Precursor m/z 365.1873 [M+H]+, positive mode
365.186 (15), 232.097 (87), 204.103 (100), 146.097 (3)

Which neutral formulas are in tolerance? C22H24N2O3 (+3.7 ppm), C11H24N8O6 (-5.1 ppm), C15H21FN8O2 (+7.9 ppm); 57 CHNOPSFCl formulas within 10 ppm
Determine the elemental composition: C22H24N2O3
Structure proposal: CC1CN(C(=O)COCC(=O)N2CC(C)c3ccccc32)c2ccccc21
What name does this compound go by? 1-(3-methyl-2,3-dihydro-1H-indol-1-yl)-2-[2-(3-methyl-2,3-dihydro-1H-indol-1-yl)-2-oxoethoxy]ethan-1-one
Instrument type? Bruker timsTOF Pro 2
Which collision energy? 20 eV
Collision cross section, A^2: 193.5
